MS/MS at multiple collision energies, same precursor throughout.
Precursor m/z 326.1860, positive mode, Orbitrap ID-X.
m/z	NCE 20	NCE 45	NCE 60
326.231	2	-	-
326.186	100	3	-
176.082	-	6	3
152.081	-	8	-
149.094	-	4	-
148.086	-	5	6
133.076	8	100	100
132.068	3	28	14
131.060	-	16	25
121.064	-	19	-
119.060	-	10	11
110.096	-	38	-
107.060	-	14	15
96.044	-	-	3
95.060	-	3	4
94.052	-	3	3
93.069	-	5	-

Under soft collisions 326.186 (C19H24N3O2+) leads; under hard collisions 133.076 (C8H9N2+) leads.
- Adduct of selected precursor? [M+H]+
- What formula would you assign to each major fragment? 133.076 C8H9N2+; 132.068 C8H8N2+; 131.060 C8H7N2+; 121.064 C8H9O+; 119.060 C7H7N2+; 107.060 C6H7N2+
- Chemical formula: C19H23N3O2
- Enter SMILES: CC(C)c1ccc(OCC(=O)NC2CN(c3ccccn3)C2)cc1
- Name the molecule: 2-[4-(propan-2-yl)phenoxy]-N-[1-(pyridin-2-yl)azetidin-3-yl]acetamide
